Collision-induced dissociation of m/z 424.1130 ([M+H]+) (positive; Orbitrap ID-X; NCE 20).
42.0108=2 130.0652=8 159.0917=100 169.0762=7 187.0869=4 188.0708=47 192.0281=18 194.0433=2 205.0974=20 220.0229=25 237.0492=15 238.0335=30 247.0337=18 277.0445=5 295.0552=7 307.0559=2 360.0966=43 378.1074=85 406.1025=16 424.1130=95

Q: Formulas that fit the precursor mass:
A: C13H20F2N7O3PS (+0.8 ppm), C22H18FN3O3S (+1.0 ppm), C12H25NO13S (+2.5 ppm), C15H22ClN3O9 (+3.0 ppm), C12H19F2N9O2S2 (-3.3 ppm); 110 CHNOPSFCl formulas within 5 ppm
Q: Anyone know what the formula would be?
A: C22H18FN3O3S
Q: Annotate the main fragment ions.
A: 378.1074 C21H17FN3OS+, 360.0966 C21H15FN3S+, 247.0337 C12H8FN2OS+, 220.0229 C11H7FNOS+, 205.0974 C11H13N2O2+, 192.0281 C10H7FNS+, 188.0708 C11H10NO2+, 159.0917 C10H11N2+
Q: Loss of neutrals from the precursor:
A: CH2O2 (formic acid (or H2O + CO)) to 378.1074
Q: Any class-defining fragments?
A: 159.0917 = tryptophan immonium; 130.0652 = indolylmethyl (quinolinium)
Q: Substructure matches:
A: carboxylic acid, amide, benzene ring, indole, thiazole, aryl fluoride
Q: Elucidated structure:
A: O=C(Cc1csc(-c2ccc(F)cc2)n1)NC(Cc1c[nH]c2ccccc12)C(=O)O
